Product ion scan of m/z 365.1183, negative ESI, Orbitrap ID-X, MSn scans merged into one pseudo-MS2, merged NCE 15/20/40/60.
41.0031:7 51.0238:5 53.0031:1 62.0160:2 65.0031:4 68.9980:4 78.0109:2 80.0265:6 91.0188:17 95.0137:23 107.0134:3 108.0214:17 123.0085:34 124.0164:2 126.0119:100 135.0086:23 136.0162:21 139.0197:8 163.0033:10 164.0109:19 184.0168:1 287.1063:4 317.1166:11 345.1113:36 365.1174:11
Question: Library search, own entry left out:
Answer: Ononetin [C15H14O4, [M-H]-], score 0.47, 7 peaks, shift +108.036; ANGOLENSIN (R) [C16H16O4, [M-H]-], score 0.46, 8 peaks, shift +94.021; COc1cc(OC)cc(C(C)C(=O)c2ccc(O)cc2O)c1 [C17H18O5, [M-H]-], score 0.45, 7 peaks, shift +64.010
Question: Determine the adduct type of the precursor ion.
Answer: [M-H]-
Question: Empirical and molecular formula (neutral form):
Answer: C22H19FO4
Question: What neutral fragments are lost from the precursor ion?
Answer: FH (hydrogen fluoride) to 345.1113
Question: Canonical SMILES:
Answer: Cc1ccccc1-c1cccc(COc2ccc(OCC(=O)O)c(F)c2)c1
